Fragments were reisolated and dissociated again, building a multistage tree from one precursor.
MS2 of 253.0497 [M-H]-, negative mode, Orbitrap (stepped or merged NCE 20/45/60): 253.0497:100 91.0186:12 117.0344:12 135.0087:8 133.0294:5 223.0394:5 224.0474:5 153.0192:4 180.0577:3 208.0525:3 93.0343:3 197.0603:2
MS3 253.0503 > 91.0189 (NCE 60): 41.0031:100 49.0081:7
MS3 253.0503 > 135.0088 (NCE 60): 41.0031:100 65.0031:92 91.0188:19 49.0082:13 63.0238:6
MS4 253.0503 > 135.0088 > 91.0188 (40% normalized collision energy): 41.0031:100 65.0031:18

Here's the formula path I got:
C15H9O4- -(C9H6O3)-> C6H3O-
C15H9O4- -(C8H6O)-> C7H3O3- -(CO2)-> C6H3O-
FORMULA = C15H10O4
NP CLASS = Shikimates and Phenylpropanoids / Flavonoids
SMILES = O=C1C(=Cc2ccc(O)cc2)Oc2cc(O)ccc21
NAME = Hispidol
